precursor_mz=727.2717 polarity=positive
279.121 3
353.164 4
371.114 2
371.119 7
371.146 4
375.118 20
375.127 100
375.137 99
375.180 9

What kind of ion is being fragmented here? [2M+Na]+
Monoisotopic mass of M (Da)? 352.1423
Deduce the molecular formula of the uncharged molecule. C20H20N2O4
Which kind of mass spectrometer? Bruker timsTOF Pro 2
Collision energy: 20 eV
CCS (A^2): 266.3
